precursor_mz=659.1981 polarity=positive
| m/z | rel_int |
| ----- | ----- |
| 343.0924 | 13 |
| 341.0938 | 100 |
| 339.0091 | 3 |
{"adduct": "[2M+Na]+", "neutral_mass": "318.1038", "formula": "C16H18N2O3S", "instrument": "Bruker timsTOF Pro 2", "collision_energy": "20 eV", "ccs": "250.9"}
